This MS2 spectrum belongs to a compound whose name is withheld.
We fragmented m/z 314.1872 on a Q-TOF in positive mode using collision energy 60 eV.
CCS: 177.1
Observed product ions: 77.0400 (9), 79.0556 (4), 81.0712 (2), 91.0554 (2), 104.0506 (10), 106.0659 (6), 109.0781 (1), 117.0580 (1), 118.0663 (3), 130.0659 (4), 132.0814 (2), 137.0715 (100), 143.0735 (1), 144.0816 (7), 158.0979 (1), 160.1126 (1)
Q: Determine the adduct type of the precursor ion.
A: [M+H]+
Q: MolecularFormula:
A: C18H23N3O2
Q: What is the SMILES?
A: Cc1nn(C)c(C)c1C(=O)OCC1CCN(c2ccccc2)C1
